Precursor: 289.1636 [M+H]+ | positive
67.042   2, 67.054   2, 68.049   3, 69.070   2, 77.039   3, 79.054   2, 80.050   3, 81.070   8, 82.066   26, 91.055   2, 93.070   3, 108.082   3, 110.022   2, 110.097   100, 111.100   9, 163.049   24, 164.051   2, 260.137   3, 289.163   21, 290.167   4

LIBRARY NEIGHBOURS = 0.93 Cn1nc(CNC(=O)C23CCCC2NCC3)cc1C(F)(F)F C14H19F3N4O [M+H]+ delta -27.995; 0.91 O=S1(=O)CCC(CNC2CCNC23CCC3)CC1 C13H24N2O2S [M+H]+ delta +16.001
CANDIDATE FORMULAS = C13H19F3N4 (+0.5 ppm), C10H20F4N4O (-3.5 ppm), C10H20N6O4 (+6.0 ppm), C7H22ClFN8O (-9.0 ppm); 17 CHNOPSFCl formulas within 10 ppm
FORMULA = C13H19F3N4
SMILES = Cn1nc(C(F)(F)F)cc1CNC1CCNC12CCC2
INSTRUMENT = Bruker timsTOF Pro 2
COLLISION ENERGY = 20/40/60 eV combined
CCS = 167.3
